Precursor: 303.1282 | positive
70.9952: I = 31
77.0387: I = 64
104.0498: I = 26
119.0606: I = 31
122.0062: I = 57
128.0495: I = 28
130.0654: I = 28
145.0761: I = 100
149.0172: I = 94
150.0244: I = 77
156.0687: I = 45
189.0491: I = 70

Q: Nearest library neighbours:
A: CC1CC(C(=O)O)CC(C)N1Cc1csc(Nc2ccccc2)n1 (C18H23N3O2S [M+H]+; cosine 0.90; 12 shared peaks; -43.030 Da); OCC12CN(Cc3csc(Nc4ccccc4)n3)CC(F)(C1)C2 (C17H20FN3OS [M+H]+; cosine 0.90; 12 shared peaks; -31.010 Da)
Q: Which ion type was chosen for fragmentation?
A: [M+H]+
Q: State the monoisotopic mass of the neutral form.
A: 302.1201
Q: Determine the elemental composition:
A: C15H18N4OS
Q: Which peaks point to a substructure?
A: 77.0387 = phenyl
Q: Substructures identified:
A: amide, tertiary amine, aniline nitrogen, benzene ring, pyrrolidine, thiazole
Q: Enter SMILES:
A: c1(Nc2ccccc2)nc(CN2CCCC2C(N)=O)cs1
Q: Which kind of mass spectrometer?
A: Bruker timsTOF Pro 2
Q: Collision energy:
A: 60 eV
Q: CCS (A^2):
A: 169.7
